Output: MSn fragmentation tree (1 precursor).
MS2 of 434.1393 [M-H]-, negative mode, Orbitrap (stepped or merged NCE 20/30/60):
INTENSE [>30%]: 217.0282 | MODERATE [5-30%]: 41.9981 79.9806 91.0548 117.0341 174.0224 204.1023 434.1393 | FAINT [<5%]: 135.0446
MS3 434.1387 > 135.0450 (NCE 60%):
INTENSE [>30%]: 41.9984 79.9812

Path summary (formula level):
C20H24N3O6S- -(C12H17N3O4S)-> C8H7O2-
formula: C20H25N3O6S
smiles: Cc1oc(C)c(S(N)(=O)=O)c1C(=O)NCC(C(=O)N1CCOCC1)c1ccccc1
